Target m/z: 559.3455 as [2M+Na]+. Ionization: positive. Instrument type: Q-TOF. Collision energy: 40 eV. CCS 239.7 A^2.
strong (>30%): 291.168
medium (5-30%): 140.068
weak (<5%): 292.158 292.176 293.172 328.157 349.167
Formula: C14H24N2O3
Fragments: 291.168 C14H24N2NaO3+, 140.068 C5H11NNaO2+
Smiles: O=C(NC(C1CCC1)C1CC1)N1CC(O)CC1CO
